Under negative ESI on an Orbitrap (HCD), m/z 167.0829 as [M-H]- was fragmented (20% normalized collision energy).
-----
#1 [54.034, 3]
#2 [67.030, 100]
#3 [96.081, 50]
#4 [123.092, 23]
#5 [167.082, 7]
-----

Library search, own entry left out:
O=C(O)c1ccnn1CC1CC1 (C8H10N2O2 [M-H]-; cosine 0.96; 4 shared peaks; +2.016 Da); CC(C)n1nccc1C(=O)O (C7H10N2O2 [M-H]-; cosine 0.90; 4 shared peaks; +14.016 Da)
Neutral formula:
C8H12N2O2
Structure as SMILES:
CC(C)Cn1nccc1C(=O)O
Library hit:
1-ISOBUTYL-1H-PYRAZOLE-5-CARBOXYLIC ACID
